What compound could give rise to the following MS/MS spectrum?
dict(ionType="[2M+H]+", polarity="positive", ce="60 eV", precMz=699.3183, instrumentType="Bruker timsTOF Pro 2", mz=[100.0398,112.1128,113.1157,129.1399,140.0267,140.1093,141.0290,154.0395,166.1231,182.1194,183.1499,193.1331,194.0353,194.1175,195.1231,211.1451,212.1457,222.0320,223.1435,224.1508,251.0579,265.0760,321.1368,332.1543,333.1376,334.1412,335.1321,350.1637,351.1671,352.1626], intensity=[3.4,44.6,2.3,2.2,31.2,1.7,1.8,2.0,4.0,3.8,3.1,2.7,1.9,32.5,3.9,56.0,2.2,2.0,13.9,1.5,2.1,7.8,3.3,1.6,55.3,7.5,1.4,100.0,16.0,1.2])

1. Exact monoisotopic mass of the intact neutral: 349.1557
2. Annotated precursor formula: C36H49Cl2N6O4+
3. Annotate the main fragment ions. 350.1637 C18H25ClN3O2+, 211.1451 C11H19N2O2+, 112.1128 C7H14N+
4. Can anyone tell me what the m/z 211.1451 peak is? C11H19N2O2+
5. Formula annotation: C18H24ClN3O2
6. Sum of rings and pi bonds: 8
7. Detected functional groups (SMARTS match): amide; lactam; primary amine; benzene ring; piperidine; aryl chloride
8. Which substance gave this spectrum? 4-[3-(1-aminoethyl)piperidine-1-carbonyl]-1-(2-chlorophenyl)pyrrolidin-2-one
9. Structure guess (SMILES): CC(N)C1CCCN(C(=O)C2CC(=O)N(c3ccccc3Cl)C2)C1
